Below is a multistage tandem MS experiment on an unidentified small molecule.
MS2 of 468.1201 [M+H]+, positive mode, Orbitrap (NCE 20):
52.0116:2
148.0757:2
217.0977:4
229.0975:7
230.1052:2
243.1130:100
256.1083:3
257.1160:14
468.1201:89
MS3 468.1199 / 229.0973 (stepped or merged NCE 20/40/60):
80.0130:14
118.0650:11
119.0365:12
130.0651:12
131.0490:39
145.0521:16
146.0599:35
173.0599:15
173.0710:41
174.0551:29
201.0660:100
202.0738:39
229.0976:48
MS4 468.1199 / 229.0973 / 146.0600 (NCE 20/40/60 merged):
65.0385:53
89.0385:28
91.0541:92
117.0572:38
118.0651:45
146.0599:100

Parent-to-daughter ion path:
C21H21F3N3O4S+, minus C8H8F3NO2S gives C13H13N2O2+
Q: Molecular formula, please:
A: C21H20F3N3O4S
Q: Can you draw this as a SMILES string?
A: CCOc1ccc(-c2ccc(=O)n(CCNS(=O)(=O)c3ccccc3C(F)(F)F)n2)cc1
